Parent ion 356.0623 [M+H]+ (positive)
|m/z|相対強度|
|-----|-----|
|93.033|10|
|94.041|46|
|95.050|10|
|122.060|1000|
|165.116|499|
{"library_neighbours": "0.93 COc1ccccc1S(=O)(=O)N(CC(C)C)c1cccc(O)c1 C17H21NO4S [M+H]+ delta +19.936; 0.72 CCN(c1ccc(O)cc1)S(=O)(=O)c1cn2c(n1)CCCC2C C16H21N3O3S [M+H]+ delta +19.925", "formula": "C15H17NO5S2", "groups": "carboxylic acid; phenol; aniline nitrogen; sulfonamide; benzene ring; thiophene", "smiles": "CC(C)CN(c1cccc(O)c1)S(=O)(=O)c1cc(C(=O)O)cs1", "instrument": "Bruker timsTOF Pro 2", "collision_energy": "20/40/60 eV combined", "ccs": "177.5"}
